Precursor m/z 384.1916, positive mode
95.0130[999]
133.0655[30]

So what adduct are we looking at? [M+H]+
Determine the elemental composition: C21H25N3O4
Determine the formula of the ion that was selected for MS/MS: C21H26N3O4+
Anyone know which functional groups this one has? amide, benzene ring, furan
Enter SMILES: c1(NC(=O)CCC)ccc2c(c1)CN(C(=O)c1ccco1)C(C(=O)N(C)C)C2
Compound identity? 7-BUTANAMIDO-2-(FURAN-2-CARBONYL)-N,N-DIMETHYL-1,2,3,4-TETRAHYDROISOQUINOLINE-3-CARBOXAMIDE
Instrument: Orbitrap ID-X
Collision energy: 60% (normalized)
